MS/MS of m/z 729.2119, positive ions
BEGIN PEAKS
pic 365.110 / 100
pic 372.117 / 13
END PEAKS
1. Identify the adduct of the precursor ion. [2M+H]+
2. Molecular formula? C18H15F3N2O3
3. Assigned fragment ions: 365.110 C18H16F3N2O3+
4. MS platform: Bruker timsTOF Pro 2
5. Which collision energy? 20 eV
6. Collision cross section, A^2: 261.9
